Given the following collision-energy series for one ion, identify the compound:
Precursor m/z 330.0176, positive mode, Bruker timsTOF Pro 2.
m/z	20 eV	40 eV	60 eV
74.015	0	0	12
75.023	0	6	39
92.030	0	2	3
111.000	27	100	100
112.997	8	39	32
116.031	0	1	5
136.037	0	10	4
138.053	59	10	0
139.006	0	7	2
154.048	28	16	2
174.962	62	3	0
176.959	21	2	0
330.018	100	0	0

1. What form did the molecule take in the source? [M+H]+
2. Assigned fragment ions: 154.048 C5H7F3NO+; 138.053 C5H7F3N+; 75.023 C6H3+; 74.015 C6H2+
3. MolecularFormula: C11H11ClF3NO3S
4. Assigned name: 1-(3-chlorobenzenesulfonyl)-3-(trifluoromethyl)pyrrolidin-3-ol
5. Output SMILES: O=S(=O)(c1cccc(Cl)c1)N1CCC(O)(C(F)(F)F)C1
